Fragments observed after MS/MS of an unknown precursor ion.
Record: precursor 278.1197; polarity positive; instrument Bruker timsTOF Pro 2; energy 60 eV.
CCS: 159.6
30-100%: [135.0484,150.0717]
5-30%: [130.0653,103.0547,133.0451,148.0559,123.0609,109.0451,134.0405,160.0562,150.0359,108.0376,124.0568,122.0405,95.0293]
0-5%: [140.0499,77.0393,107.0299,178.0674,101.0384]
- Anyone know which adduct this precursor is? [M+H]+
- What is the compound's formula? C15H16FNO3
- What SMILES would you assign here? C(=O)(C1CCC1)N1CC(C(=O)O)Cc2cc(F)ccc21
